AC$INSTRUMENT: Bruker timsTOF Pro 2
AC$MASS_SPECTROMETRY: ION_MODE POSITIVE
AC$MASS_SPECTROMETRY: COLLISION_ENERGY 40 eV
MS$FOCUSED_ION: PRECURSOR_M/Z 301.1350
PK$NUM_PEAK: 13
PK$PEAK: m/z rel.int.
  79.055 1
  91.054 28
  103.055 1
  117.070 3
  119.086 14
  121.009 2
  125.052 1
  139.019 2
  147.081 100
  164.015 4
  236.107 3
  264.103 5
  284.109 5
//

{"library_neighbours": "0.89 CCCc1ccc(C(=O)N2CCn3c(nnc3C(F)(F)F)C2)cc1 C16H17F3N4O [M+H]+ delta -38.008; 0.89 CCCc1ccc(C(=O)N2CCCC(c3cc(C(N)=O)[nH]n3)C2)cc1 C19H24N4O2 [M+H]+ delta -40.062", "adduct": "[M+H]+", "neutral_mass": "300.1274", "formula": "C17H17FN2O2", "fragments": "284.109 C17H15FNO2+, 264.103 C17H14NO2+, 147.081 C10H11O+, 119.086 C9H11+, 91.054 C7H7+", "diagnostic_ions": "91.054 = benzyl/tropylium", "smiles": "O=C(Nc1cc(C(N)=O)ccc1F)c1ccc(CCC)cc1"}
